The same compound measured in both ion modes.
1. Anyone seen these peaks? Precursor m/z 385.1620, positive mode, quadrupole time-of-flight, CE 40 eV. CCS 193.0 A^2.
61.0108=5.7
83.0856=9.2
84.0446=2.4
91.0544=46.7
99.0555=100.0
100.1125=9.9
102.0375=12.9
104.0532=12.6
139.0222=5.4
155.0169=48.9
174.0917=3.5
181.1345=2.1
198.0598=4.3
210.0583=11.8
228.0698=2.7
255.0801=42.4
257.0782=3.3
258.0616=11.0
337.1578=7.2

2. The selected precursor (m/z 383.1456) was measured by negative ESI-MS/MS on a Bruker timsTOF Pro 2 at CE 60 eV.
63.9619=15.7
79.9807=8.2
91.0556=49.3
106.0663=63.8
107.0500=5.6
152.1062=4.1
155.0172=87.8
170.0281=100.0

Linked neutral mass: 384.1547 from 385.1620 as [M+H]+; 384.1529 from 383.1456 as [M-H]-
{"formula": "C18H28N2O3S2", "fragments": "from the [M-H]- precursor, 170.0281 C7H8NO2S-, 155.0172 C7H7O2S-, 106.0663 C7H8N-, 91.0556 C7H7-, 63.9619 O2S-", "smiles": "CSCCC(NS(=O)(=O)c1ccc(C)cc1)C(=O)NC1CCCCC1"}
